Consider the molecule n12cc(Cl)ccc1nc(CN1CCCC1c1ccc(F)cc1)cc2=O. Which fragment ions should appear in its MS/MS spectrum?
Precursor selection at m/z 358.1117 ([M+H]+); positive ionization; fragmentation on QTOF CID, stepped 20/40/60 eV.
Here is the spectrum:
109.045   31; 111.995   4; 129.022   2; 129.070   4; 133.045   2; 134.053   5; 139.006   9; 147.061   4; 149.077   23; 165.022   30; 193.017   69; 194.048   3; 222.043   10; 230.099   13; 340.102   2; 358.113   100
Collision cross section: 181.3
